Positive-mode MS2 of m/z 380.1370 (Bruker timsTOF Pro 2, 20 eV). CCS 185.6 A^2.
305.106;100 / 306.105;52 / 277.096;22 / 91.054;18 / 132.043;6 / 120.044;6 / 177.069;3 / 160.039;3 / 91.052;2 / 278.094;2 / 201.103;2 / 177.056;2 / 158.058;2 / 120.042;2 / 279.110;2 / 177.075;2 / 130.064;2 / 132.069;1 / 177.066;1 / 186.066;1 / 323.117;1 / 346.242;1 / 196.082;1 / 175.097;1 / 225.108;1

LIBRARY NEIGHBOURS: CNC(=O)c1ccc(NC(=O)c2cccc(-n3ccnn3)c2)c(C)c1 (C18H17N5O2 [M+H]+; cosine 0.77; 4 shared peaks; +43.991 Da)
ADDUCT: [M+H]+
FORMULA: C19H17N5O4
DIAGNOSTIC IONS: 91.054 = benzyl/tropylium
RDBE: 14
SMILES: O=C(O)CNC(=O)c1ccc(NC(=O)c2cn(Cc3ccccc3)nn2)cc1
